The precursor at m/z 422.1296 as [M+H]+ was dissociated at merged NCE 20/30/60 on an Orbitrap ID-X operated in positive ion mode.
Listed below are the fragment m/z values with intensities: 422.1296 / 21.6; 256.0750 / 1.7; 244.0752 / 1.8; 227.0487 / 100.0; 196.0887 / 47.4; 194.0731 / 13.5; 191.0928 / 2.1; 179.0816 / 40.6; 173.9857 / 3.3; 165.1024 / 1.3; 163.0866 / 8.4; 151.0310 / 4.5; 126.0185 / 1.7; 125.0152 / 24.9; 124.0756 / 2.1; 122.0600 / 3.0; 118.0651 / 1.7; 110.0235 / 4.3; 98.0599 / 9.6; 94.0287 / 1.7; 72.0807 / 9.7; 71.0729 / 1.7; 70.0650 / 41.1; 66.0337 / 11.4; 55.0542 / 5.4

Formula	C20H24ClN3O3S
Rdbe	10
Groups	amide; sulfonamide; benzene ring; pyrrolidine; aryl chloride
Smiles	O=C(c1cc(S(=O)(=O)N2CCCC2Cc2ccccc2Cl)c[nH]1)N1CCCC1
